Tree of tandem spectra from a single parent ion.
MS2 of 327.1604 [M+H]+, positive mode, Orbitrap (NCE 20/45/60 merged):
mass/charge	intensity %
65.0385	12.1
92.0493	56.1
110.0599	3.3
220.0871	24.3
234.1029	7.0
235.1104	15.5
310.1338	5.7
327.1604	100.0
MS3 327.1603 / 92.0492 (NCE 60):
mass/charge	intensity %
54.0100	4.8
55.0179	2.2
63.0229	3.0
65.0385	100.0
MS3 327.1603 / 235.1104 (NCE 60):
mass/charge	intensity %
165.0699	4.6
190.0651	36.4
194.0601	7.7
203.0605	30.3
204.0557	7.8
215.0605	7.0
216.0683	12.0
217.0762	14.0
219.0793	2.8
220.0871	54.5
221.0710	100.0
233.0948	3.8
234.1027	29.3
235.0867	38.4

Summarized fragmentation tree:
C21H19N4+, minus C15H13N3 gives C6H6N+
C21H19N4+, minus C6H6N gives C15H13N3+
Q: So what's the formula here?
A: C21H18N4
Q: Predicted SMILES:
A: Cc1ccc2nc(NCc3cccnc3)nc(-c3ccccc3)c2c1
